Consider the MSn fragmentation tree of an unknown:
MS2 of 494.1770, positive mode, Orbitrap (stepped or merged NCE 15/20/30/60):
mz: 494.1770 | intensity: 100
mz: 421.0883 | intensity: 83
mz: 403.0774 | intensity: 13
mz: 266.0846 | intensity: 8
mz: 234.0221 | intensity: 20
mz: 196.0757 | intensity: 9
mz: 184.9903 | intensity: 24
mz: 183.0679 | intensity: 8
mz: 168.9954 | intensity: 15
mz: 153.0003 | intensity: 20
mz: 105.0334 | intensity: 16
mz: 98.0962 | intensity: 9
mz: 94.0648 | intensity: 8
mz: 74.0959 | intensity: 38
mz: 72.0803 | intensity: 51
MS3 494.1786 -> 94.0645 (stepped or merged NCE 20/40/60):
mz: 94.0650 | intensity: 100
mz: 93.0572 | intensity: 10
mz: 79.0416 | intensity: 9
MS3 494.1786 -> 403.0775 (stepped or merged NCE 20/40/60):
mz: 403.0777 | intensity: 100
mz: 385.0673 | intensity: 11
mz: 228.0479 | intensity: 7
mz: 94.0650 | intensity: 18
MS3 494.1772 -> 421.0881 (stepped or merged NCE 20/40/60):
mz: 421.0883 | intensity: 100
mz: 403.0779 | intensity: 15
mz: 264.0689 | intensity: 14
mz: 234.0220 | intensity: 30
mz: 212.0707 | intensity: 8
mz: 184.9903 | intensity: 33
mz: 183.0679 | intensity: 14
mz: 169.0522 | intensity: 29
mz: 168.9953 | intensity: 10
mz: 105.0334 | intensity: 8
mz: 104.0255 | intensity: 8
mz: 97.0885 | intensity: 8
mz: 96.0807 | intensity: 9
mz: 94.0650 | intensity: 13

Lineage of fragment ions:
C23H32N3O5S2+ -(C17H24N2O5S2)-> C6H8N+
C23H32N3O5S2+ -(C4H13NO)-> C19H19N2O4S2+
C23H32N3O5S2+ -(C4H11N)-> C19H21N2O5S2+
Adduct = [M+H]+
Formula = C23H31N3O5S2
Smiles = CCN(CC)S(=O)(=O)c1ccc(NC(=O)c2cccc(S(=O)(=O)N3CCC(C)CC3)c2)cc1
